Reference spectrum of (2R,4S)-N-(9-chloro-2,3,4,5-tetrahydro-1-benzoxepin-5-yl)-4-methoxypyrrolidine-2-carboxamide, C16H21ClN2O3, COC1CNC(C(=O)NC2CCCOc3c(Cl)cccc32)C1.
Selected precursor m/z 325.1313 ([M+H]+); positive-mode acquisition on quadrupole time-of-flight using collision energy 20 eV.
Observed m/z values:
M/Z  INTENSITY (%)  label
100.0763  29  C5H10NO+
145.0656  3  C10H9O+
145.0978  60  C6H13N2O2+
146.0731  5
181.0422  100  C10H10ClO+
198.0686  3  C10H13ClNO+
325.1324  74  C16H22ClN2O3+
CCS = 180.1
